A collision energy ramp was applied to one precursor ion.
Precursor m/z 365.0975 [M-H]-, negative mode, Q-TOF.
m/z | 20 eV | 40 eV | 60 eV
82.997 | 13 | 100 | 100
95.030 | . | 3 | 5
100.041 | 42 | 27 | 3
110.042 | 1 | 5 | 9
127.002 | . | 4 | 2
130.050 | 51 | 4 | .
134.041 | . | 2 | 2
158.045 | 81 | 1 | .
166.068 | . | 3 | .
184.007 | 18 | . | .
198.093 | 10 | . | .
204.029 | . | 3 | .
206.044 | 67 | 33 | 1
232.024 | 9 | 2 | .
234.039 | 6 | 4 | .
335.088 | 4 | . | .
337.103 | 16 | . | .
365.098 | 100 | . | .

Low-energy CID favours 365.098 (C17H18FN2O4S-), whereas high-energy CID favours 82.997 (C4H3S-).
{"fragments": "337.103 C16H18FN2O3S-, 206.044 C11H9FNS-, 158.045 C6H8NO4-, 130.050 C5H8NO3-, 100.041 C4H6NO2-, 82.997 C4H3S-", "formula": "C17H19FN2O4S", "smiles": "CC(CO)(CO)NC(=O)C(=O)N(Cc1cccs1)c1ccc(F)cc1"}
